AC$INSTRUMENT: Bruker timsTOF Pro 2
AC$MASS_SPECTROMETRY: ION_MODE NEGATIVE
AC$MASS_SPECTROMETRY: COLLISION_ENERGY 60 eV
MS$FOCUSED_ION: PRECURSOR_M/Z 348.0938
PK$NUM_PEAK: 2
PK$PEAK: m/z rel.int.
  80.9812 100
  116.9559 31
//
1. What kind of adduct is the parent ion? [M-H]-
2. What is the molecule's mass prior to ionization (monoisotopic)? 349.1016
3. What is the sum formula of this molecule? C17H20ClN3OS
4. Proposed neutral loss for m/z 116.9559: C13H17N3O
5. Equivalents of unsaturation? 9
6. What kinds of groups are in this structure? amide, tertiary amine, pyridine, piperidine, thiophene, aryl chloride
7. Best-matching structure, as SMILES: CC(c1ccncc1)N1CCC(NC(=O)c2ccc(Cl)s2)CC1
